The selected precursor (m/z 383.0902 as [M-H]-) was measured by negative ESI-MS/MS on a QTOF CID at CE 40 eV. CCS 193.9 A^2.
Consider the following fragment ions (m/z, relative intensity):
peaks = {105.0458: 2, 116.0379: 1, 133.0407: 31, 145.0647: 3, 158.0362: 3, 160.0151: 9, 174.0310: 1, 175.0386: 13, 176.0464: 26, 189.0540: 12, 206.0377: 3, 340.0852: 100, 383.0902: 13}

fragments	176.0464 C8H6N3O2-, 160.0151 C7H2N3O2-, 158.0362 C8H4N3O-
formula	C19H17ClN4O3
rdbe	13
smiles	n1c(O)[nH]c(=O)c2c(C)cc(C(=O)NCC3(c4ccc(Cl)cc4)CC3)nc12
